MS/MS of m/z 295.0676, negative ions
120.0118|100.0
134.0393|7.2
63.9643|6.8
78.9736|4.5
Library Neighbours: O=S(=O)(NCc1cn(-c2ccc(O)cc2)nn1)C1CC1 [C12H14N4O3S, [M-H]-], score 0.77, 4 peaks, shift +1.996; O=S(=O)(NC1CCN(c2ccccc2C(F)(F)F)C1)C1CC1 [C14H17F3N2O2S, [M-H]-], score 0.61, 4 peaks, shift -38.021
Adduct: [M-H]-
Neutral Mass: 296.0743
Candidate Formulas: C12H13FN4O2S (+1.9 ppm), C10H18FN2O3PS (-3.7 ppm), C9H17ClF4N2S (+3.9 ppm), C7H14ClFN8S (+4.8 ppm), C14H11F3N2O2 (-8.1 ppm); 50 CHNOPSFCl formulas within 10 ppm
Formula: C12H13FN4O2S
Precursor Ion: C12H12FN4O2S-
Fragments: 120.0118 C3H6NO2S-, 78.9736 HNO2S-, 63.9643 O2S-
Smiles: O=S(=O)(NCc1cn(-c2ccc(F)cc2)nn1)C1CC1
Instrument: Bruker timsTOF Pro 2
Collision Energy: 40 eV
Ccs: 171.8
